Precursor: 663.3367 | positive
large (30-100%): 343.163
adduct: [2M+Na]+
formula: C17H24N2O4
rdbe: 7
instrument: Bruker timsTOF Pro 2
collision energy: stepped 20/40/60 eV
ccs: 245.0
